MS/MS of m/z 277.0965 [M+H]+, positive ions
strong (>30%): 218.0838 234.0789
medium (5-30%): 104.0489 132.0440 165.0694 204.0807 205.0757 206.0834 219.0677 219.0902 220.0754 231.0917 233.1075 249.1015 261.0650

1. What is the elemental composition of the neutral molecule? C17H12N2O2
2. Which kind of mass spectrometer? Orbitrap ID-X
3. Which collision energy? 60% (normalized)
